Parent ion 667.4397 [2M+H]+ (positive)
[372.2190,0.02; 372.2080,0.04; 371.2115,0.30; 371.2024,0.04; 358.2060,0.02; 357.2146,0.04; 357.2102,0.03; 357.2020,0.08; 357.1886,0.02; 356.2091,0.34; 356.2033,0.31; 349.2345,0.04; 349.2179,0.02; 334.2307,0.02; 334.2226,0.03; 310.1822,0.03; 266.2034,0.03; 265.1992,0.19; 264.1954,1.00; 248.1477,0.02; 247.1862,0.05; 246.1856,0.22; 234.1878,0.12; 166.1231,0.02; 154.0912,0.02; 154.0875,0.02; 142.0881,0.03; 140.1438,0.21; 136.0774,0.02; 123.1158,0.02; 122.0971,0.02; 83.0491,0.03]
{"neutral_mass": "333.2165", "formula": "C17H27N5O2", "fragments": "234.1878 C15H24NO+; 142.0881 C7H12NO2+; 140.1438 C9H18N+; 83.0491 C5H7O+", "smiles": "O=C(CC1(n2cnnn2)CCOCC1)NC1CC1C1CCCCC1", "name": "N-(2-cyclohexylcyclopropyl)-2-[4-(1H-1,2,3,4-tetrazol-1-yl)oxan-4-yl]acetamide", "instrument": "Bruker timsTOF Pro 2", "collision_energy": "40 eV", "ccs": "262.4"}
